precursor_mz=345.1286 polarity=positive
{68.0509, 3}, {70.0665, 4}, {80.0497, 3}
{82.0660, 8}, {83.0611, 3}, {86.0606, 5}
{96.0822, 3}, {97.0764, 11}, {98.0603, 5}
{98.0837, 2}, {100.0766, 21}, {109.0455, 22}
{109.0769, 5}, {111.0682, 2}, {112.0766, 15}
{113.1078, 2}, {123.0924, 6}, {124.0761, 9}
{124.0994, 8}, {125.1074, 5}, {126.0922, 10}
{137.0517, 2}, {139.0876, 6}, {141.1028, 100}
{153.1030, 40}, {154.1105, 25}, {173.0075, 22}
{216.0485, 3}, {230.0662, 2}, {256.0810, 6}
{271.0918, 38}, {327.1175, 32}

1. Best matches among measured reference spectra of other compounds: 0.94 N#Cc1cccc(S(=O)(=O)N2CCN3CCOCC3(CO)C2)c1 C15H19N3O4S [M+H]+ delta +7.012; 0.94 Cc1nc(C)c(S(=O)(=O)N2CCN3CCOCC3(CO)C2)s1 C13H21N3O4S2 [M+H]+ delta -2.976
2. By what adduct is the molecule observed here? [M+H]+
3. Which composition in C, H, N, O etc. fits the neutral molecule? C15H21FN2O4S
4. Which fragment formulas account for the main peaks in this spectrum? 327.1175 C15H20FN2O3S+; 271.0918 C12H16FN2O2S+; 154.1105 C8H14N2O+; 141.1028 C7H13N2O+; 109.0455 C7H6F+
5. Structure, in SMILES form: Cc1cc(F)ccc1S(=O)(=O)N1CCN2CCOCC2(CO)C1
6. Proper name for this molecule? [8-(4-fluoro-2-methylbenzenesulfonyl)-octahydropyrazino[2,1-c][1,4]oxazin-9a-yl]methanol
7. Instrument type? Bruker timsTOF Pro 2
8. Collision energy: 40 eV
9. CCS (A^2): 173.0
